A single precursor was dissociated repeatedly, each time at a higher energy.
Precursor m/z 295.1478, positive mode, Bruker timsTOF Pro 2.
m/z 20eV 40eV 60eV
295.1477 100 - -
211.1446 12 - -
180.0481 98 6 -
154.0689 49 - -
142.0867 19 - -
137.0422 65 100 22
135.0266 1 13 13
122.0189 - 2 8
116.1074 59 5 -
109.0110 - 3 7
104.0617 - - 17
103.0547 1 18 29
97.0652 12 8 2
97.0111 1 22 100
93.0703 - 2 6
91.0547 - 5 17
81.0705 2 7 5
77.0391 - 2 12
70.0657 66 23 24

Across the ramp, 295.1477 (C15H23N2O2S+) is the base peak at the low end and 97.0111 (C5H5S+) at the high end.
1. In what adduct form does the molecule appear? [M+H]+
2. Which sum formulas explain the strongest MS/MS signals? 211.1446 C11H19N2O2+; 180.0481 C9H10NOS+; 154.0689 C8H12NS+; 142.0867 C7H12NO2+; 137.0422 C8H9S+; 135.0266 C8H7S+; 116.1074 C6H14NO+; 97.0652 C6H9O+
3. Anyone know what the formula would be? C15H22N2O2S
4. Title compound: N-[2-(oxolan-2-yl)ethyl]-2-(thiophen-2-yl)pyrrolidine-1-carboxamide
5. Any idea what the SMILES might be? O=C(NCCC1CCCO1)N1CCCC1c1cccs1
